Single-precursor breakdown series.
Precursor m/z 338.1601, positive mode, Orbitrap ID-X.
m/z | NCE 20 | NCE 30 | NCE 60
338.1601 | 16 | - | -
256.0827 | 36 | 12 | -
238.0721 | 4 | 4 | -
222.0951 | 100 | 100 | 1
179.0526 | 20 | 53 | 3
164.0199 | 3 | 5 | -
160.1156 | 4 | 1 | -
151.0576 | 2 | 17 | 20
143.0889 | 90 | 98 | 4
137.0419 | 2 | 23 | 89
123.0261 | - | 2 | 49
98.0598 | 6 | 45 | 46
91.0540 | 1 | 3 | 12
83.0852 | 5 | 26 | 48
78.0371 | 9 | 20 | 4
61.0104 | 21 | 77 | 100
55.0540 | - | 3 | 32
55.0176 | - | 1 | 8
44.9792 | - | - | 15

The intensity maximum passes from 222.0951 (C12H16NOS+) at low energy to 61.0104 (C2H5S+) at high energy.
ADDUCT: [M+H]+
FORMULA: C18H27NOS2
SMILES: Cc1ccc(SCCC(=O)NCCSC2CCCCC2)cc1
